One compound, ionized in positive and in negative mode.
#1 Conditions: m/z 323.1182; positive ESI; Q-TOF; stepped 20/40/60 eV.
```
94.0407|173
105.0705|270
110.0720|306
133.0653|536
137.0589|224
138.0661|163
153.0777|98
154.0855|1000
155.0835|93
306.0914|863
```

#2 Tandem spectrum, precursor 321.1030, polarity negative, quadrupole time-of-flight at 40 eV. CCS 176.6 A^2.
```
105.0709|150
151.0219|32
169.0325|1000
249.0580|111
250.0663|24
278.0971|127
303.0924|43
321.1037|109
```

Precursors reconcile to 322.1109 from 323.1182 as [M+H]+; 322.1103 from 321.1030 as [M-H]-.
FORMULA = C14H18N4O3S
FRAGMENTS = from the [M-H]- precursor, 303.0924 C14H15N4O2S-; 278.0971 C13H16N3O2S-; 169.0325 C8H9O2S-; 151.0219 C8H7OS-; 105.0709 C8H9-
SMILES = CCn1cc(NS(=O)(=O)c2ccc(C)cc2C)c(C(N)=O)n1
